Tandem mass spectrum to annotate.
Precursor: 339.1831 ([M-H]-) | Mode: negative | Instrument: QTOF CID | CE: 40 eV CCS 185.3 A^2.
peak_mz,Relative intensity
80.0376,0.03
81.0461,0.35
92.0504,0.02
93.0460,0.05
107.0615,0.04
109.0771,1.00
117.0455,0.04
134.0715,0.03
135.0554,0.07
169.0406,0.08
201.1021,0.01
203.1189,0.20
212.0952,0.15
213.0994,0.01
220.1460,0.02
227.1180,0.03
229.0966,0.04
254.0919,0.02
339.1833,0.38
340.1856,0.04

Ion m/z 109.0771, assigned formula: C6H9N2-. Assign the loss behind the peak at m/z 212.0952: C6H11N2O. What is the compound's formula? C19H24N4O2. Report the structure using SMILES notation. CCCc1cc(C(=O)Nc2ccccc2C(=O)N2CCCCC2)[nH]n1.
